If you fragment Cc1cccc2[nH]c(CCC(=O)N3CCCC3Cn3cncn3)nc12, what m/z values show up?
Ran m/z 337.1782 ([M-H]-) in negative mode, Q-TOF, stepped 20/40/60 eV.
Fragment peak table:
68.0253=0.108 131.0626=0.039 157.0770=1.000 185.0712=0.445 268.1436=0.077 337.1784=0.954
